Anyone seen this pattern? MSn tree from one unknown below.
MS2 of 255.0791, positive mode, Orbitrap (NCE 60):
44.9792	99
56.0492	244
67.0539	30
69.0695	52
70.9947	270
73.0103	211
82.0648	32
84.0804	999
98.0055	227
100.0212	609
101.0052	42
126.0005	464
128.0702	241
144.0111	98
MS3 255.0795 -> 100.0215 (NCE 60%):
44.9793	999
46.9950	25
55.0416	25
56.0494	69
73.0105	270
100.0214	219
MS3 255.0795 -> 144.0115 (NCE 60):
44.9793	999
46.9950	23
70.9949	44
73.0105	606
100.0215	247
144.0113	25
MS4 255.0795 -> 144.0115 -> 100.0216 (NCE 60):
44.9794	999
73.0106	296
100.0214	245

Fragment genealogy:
C11H15N2O3S+ -(C7H9NO3)-> C4H6NS+
{"adduct": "[M+H]+", "formula": "C11H14N2O3S", "smiles": "Cc1ncsc1C(=O)N1CCCCC1C(=O)O"}
